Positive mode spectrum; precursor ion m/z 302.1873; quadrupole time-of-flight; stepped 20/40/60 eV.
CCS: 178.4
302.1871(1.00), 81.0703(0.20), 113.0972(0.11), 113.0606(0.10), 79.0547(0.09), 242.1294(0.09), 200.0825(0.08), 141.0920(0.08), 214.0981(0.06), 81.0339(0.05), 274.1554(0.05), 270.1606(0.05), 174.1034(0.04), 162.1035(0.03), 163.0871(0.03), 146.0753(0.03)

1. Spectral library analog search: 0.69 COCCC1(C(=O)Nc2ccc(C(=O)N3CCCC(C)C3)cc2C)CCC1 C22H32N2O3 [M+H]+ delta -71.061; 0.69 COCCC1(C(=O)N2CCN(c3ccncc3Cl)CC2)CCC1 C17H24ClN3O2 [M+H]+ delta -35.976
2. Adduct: [M+H]+
3. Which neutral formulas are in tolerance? C10H23N9S (+1.0 ppm), C9H25ClFN7O (+2.4 ppm), C16H28ClNO2 (-2.8 ppm), C17H23N3O2 (+3.3 ppm), C14H27ClF3N (+5.4 ppm); 16 CHNOPSFCl formulas within 10 ppm
4. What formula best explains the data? C17H23N3O2
5. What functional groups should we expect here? amide; methoxy; benzene ring; pyrazole
6. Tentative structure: CCn1cc2ccc(NC(=O)C3(CCOC)CCC3)cc2n1
